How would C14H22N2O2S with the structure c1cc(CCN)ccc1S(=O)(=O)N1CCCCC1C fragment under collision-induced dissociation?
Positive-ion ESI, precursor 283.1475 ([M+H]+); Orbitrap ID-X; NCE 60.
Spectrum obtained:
strong (>30%): 55.0540 [C4H7+] 79.0538 [C6H7+] 84.0804 [C5H10N+] 98.0961 [C6H12N+] 103.0538 [C8H7+] 105.0695 [C8H9+] 107.0488 202.1590
medium (5-30%): 56.0492 [C3H6N+] 70.0648 [C4H8N+] 95.0488 104.0617 [C8H8+] 120.0805 [C8H10N+] 121.0645 132.0806 187.1356
